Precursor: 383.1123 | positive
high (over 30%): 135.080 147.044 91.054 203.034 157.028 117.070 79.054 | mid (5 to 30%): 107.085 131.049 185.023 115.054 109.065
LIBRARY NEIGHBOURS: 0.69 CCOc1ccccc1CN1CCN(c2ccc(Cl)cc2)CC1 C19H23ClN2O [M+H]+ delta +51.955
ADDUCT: [M+H]+
FORMULA: C21H18O7
CLASS: Coumarins and derivatives / Furanocoumarins
SMILES: CC1=CC(CC2(C)OC2COc2c3occc3cc3ccc(=O)oc23)OC1=O
NAME: 2',3'-Epoxyindicolactone
INSTRUMENT: Orbitrap ID-X
COLLISION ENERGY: NCE 60
